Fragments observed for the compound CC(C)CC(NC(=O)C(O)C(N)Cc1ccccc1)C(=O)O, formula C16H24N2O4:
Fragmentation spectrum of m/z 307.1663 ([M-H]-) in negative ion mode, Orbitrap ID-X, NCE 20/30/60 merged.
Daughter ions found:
72.9925 2, 91.0547 2, 114.0918 10, 130.0866 33, 133.0652 6, 144.1022 13, 188.0918 3, 229.0607 3, 263.1754 9, 307.1654 100
